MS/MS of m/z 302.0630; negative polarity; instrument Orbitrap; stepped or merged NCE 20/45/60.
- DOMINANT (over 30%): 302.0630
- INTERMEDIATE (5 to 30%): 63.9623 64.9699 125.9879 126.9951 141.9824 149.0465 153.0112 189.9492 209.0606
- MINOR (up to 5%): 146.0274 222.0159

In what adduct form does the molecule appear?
[M-H]-
Neutral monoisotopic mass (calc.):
303.0696
Possible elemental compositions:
C16H11F2NO3 (-1.4 ppm), C10H19ClFNO4S (-1.5 ppm), C13H18ClNO3S (+2.3 ppm), C8H13ClF3N5O2 (-2.3 ppm), C9H11F2N7OS (-3.7 ppm); 26 CHNOPSFCl formulas within 5 ppm
What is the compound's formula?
C13H18ClNO3S
Assign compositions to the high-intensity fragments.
189.9492 C6H3ClO3S-, 153.0112 C8H6ClO-, 126.9951 C6H4ClO-, 125.9879 C6H3ClO-, 64.9699 HO2S-
SMILES:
CCOc1cc(S(=O)(=O)NC2CCCC2)ccc1Cl
